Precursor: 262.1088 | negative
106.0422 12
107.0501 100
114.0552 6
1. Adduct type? [M-H]-
2. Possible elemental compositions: C14H17NO4 (+1.2 ppm), C8H18N5O3P (+5.1 ppm), C9H17F4NO3 (+6.2 ppm); 14 CHNOPSFCl formulas within 10 ppm
3. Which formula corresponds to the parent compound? C14H17NO4
4. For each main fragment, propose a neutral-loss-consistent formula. 114.0552 C5H8NO2-; 107.0501 C7H7O-; 106.0422 C7H6O-
5. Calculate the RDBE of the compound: 7
6. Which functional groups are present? carboxylic acid, amide, benzene ring, pyrrolidine
7. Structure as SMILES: Cc1ccccc1OCC(=O)N1CCCC1C(=O)O
8. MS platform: Bruker timsTOF Pro 2
9. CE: 60 eV
10. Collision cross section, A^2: 235.4
